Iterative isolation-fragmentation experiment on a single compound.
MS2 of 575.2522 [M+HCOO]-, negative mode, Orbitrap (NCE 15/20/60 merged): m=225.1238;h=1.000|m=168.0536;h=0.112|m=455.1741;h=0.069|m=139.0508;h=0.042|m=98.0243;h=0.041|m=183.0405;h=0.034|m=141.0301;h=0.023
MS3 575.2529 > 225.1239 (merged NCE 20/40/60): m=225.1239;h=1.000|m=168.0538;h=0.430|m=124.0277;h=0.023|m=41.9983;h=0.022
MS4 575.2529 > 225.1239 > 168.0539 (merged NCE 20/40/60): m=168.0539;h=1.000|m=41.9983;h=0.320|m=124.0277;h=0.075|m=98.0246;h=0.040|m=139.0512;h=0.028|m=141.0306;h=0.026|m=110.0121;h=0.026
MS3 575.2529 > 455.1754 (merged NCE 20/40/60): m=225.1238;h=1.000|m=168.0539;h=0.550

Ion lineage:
C28H39N4O7S- -(C17H22N2O4S)-> C11H17N2O3- -(C4H9)-> C7H8N2O3-
C28H39N4O7S- -(C5H12O3)-> C23H27N4O4S-
Which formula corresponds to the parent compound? C27H38N4O5S. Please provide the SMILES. Cc1ncsc1-c1ccc(CNC(=O)C2CC(O)CN2C(=O)C(NC(=O)OC(C)(C)C)C(C)(C)C)cc1. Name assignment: (S,R,S)-AHPC-Boc.
